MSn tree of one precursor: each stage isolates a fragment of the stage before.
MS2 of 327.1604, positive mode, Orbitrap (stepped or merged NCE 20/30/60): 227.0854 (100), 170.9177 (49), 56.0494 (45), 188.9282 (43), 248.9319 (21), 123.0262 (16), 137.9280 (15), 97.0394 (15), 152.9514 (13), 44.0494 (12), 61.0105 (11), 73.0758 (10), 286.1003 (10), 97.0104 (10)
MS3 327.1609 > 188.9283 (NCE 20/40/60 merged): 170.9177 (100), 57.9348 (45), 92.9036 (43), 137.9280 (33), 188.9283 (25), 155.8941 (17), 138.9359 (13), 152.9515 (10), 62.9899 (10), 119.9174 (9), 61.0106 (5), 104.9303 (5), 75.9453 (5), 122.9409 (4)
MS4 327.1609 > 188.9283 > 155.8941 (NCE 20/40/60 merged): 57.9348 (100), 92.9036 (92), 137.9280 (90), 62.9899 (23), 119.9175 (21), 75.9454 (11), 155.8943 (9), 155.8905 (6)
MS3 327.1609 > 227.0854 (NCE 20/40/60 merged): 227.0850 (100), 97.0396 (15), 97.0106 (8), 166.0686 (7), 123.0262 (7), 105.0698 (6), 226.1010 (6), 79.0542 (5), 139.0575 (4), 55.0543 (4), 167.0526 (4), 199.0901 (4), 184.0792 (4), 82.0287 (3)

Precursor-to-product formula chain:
C13H23N6O2S+ -(C3H8N4)-> C10H15N2O2S+
- Which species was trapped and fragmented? [M+H]+
- Formula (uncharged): C13H22N6O2S
- What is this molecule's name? N-(3-Azidopropyl)biotinamide
- Output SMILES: O=C1NC2CSC(CCCCC(=O)NCCCN=[N+]=[N-])C2N1
